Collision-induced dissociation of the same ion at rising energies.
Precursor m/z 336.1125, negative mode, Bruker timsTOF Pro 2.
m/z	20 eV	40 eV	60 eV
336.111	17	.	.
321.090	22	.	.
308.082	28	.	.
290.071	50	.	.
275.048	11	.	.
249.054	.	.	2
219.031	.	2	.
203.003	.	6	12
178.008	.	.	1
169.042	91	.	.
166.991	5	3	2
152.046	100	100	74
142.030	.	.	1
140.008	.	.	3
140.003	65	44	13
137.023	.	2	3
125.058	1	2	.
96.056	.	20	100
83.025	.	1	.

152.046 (C6H6N3O2-) is most intense at low collision energy but is overtaken by 96.056 (C4H6N3-) at high collision energy.
Fragmented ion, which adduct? [M-H]-. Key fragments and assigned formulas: 321.090 C15H16ClN3O3-, 308.082 C14H15ClN3O3-, 290.071 C14H13ClN3O2-, 169.042 C9H10ClO-, 152.046 C6H6N3O2-, 96.056 C4H6N3-. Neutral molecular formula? C16H20ClN3O3. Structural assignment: CCOc1c(Cl)cccc1CC(=O)Nc1c(C)nn(C)c1OC. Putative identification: 2-(3-chloro-2-ethoxyphenyl)-N-(5-methoxy-1,3-dimethyl-1H-pyrazol-4-yl)acetamide.
